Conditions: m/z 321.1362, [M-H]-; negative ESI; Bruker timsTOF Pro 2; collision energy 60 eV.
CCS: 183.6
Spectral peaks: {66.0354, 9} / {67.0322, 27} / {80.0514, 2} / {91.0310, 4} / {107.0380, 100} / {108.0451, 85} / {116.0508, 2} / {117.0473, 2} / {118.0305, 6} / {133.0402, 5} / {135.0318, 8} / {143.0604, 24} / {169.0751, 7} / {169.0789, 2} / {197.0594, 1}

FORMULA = C18H18N4O2
SMILES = Cc1ccc(C(=O)NC(C)c2cccc(-n3ccnc3)c2)c(=O)[nH]1
NAME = N-{1-[3-(1H-imidazol-1-yl)phenyl]ethyl}-6-methyl-2-oxo-1,2-dihydropyridine-3-carboxamide
